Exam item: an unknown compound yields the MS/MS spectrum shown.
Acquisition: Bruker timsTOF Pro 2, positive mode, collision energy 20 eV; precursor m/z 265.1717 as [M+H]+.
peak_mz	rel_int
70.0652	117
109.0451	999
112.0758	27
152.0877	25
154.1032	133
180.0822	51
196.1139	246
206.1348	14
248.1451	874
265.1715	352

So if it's [M+H]+, the molecule itself is 265.1717 - 1.0073 = 264.1644 Da.
9 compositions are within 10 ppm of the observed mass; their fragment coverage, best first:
C15H21FN2O +2.4 ppm, 100%
C8H18F2N8 +8.2 ppm, 12%
C12H22F2N2O2 -1.9 ppm, 6%
C10H24N4O2S +9.2 ppm, 6%
Highest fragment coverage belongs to C15H21FN2O, which deviates by +2.4 ppm and has RDBE 6.
With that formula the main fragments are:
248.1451 C15H19FNO+, loss of ammonia (H3N)
196.1139 C11H15FNO+, loss of C4H7N
180.0822 C10H11FNO+, loss of C5H11N
154.1032 C9H13FN+, loss of C6H9NO
109.0451 C7H6F+, loss of C8H16N2O; fluorobenzyl
70.0652 C4H8N+, loss of C11H14FNO
Pieces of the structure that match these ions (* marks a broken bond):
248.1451 *C1(CC(=O)N(CC)Cc2cccc(F)c2)CCC1
196.1139 *CC(=O)N(CC)Cc1cccc(F)c1
180.0822 *C(=O)N(CC)Cc1cccc(F)c1
154.1032 *N(CC)Cc1cccc(F)c1
Everything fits C(C(=O)N(CC)Cc1cccc(F)c1)C1(N)CCC1, a C15H21FN2O molecule.
